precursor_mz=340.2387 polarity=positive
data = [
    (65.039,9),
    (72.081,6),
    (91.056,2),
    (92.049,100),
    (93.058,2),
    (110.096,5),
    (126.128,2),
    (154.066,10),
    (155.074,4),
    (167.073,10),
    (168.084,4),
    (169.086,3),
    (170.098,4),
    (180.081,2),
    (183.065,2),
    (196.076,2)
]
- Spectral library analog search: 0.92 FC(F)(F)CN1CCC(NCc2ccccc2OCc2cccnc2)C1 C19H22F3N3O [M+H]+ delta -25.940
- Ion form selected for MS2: [M+H]+
- what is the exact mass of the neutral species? 339.2311
- what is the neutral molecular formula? C21H29N3O
- Formula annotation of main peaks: 167.073 C12H9N+; 154.066 C11H8N+; 92.049 C6H6N+
- what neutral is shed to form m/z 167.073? C9H21N2O
- What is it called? [(1-ethylpiperidin-3-yl)methyl]({2-[(pyridin-3-yl)methoxy]phenyl}methyl)amine
- SMILES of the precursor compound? CCN1CCCC(CNCc2ccccc2OCc2cccnc2)C1
- MS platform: Bruker timsTOF Pro 2
- Energy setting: 60 eV
- CCS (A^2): 177.5
